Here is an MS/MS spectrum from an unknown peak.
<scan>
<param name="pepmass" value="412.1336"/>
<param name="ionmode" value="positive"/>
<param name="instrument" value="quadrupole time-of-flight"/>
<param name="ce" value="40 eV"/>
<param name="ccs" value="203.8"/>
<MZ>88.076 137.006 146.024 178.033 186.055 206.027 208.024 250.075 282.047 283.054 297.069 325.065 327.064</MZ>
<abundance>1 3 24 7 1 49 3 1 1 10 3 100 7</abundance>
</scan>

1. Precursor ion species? [M+H]+
2. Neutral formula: C21H21N3O4S
3. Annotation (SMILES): Cc1ccc(-c2nc(C)c(C(=O)Nc3ccccc3C(=O)N3CCOCC3)s2)o1
